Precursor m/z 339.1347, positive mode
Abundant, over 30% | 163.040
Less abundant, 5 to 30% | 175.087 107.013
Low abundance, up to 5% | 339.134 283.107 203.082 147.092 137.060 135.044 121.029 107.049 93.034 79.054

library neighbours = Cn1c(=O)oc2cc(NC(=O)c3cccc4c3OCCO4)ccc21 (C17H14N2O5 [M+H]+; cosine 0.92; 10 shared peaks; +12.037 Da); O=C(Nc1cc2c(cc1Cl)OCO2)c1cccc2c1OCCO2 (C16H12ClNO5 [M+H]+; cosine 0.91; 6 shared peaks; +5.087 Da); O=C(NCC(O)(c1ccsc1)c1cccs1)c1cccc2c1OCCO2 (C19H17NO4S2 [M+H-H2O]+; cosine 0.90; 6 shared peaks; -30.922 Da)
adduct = [M+H]+
neutral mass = 338.1267
candidate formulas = C12H24ClN4O3P (-0.1 ppm), C19H18N2O4 (+2.3 ppm), C15H24ClFO5 (-6.5 ppm), C12H23N2O7P (+9.3 ppm); 70 CHNOPSFCl formulas within 10 ppm
formula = C19H18N2O4
fragments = 175.087 C10H11N2O+, 163.040 C9H7O3+, 107.013 C6H3O2+
groups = amide, lactam, benzene ring
smiles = CN1C(=O)CCc2cc(NC(=O)c3cccc4c3OCCO4)ccc21
instrument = Bruker timsTOF Pro 2
collision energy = 40 eV
ccs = 184.9
